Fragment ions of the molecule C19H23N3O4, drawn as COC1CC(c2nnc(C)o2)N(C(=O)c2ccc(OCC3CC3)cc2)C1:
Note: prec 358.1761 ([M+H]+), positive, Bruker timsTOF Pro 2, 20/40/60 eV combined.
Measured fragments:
358.1766 25 C19H24N3O4+
175.0759 754 C11H11O2+
121.0288 999 C7H5O2+
93.0342 82 C6H5O+
Collision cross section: 192.0
